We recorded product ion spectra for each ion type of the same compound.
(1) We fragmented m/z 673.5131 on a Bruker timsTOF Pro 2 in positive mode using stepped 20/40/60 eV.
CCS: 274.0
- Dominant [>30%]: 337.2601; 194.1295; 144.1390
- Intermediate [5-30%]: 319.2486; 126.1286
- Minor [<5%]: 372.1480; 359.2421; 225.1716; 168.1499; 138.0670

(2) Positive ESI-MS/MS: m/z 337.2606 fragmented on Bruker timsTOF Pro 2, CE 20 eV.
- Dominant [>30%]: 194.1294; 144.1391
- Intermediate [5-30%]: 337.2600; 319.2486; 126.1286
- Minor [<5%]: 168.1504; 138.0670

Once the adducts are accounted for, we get 336.2529 from 673.5131 as [2M+H]+; 336.2533 from 337.2606 as [M+H]+.
{"formula": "C18H32N4O2", "fragments": "from the [M+H]+ precursor, 319.2486 C18H31N4O+; 194.1294 C10H16N3O+; 144.1391 C8H18NO+; 126.1286 C8H16N+", "smiles": "CCc1c(NC(=O)N(C)CC2CCCCC2O)cnn1CC(C)C"}
